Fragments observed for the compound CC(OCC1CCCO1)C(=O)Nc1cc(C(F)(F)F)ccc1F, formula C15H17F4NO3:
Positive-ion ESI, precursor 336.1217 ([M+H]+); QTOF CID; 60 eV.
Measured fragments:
65.039/17 67.055/84 85.065/100 109.044/6 117.058/18 136.055/12 137.063/11 138.014/7 145.026/23 146.040/6 151.018/17 158.022/15 159.042/7 160.038/13 166.047/48 178.027/41 179.035/5 180.042/7 186.053/6 206.059/83
